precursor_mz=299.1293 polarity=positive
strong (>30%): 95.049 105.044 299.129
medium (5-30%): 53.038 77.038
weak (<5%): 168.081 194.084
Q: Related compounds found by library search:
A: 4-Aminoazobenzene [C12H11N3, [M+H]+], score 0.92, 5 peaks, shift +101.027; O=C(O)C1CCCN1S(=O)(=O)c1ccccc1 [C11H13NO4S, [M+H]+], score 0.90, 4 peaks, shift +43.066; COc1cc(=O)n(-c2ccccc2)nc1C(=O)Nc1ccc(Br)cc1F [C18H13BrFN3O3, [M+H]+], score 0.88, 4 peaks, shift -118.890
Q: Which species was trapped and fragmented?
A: [M]+
Q: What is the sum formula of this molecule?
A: C19H15N4+
Q: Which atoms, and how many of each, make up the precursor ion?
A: C19H15N4+
Q: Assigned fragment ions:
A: 77.038 C6H5+
Q: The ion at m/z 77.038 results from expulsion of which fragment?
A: C13H10N4
Q: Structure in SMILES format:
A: c1ccc(-c2nn(-c3ccccc3)[n+](-c3ccccc3)n2)cc1
Q: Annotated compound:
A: Triphenyltetrazolium
Q: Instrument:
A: Orbitrap ID-X
Q: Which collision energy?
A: NCE 20
